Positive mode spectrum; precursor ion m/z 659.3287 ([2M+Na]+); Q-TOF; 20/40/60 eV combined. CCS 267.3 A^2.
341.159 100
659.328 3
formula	C16H22N4O3
fragments	341.159 C16H22N4NaO3+
